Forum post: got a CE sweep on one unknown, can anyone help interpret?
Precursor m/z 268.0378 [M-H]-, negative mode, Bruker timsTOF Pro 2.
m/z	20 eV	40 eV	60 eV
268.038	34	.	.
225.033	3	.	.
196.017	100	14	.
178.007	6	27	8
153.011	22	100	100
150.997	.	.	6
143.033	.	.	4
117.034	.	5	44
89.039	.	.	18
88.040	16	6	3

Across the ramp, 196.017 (C9H7ClNO2-) is the base peak at the low end and 153.011 (C8H6ClO-) at the high end.
FORMULA: C12H12ClNO4
SMILES: O=C(O)CCNC(=O)C1Cc2cc(Cl)ccc2O1
